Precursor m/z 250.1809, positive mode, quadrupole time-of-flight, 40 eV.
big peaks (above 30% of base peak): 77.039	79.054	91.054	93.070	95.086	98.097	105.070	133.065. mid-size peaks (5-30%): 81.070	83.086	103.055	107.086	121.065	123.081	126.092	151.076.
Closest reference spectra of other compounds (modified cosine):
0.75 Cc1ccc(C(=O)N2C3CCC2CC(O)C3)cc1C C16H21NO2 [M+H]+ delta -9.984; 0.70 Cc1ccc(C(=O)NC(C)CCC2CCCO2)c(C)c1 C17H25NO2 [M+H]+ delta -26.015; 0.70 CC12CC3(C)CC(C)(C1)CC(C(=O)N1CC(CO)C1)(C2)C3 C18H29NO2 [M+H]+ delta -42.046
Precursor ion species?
[M+H-H2O]+
Calculate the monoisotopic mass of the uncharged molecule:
267.1834
Which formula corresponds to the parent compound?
C15H25NO3
Which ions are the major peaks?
105.070 C8H9+; 79.054 C6H7+; 77.039 C6H5+
Enter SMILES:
O=C(N1CCCCCC1)C1(C2(O)CCOCC2)CC1
